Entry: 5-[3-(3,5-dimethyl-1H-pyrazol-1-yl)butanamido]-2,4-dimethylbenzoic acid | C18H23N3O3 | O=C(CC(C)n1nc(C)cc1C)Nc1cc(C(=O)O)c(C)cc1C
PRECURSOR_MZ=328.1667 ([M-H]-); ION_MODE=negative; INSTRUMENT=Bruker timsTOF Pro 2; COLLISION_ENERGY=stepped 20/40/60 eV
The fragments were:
95.062[999] <C5H7N2->,120.082[47] <C8H10N->,163.088[49] <C9H11N2O->,188.108[201] <C12H14NO->,232.098[20] <C13H14NO3->,284.177[668] <C17H22N3O->,328.167[677] <C18H22N3O3->
